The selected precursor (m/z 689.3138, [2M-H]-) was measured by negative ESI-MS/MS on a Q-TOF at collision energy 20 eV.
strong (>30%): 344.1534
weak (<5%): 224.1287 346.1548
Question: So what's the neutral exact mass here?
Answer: 345.1610
Question: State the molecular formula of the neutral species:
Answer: C16H27NO5S
Question: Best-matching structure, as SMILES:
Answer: CC(CS(C)(=O)=O)N(C(=O)CC1(CC(=O)O)CCCC1)C1CC1
